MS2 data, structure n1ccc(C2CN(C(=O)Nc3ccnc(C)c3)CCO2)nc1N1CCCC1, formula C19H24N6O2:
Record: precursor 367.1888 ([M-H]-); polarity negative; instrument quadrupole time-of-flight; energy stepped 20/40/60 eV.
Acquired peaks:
strong (>30%): 107.0608
medium (5-30%): 176.0842 178.0967 190.0992 203.1301 233.1451 367.1928
Collision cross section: 206.8
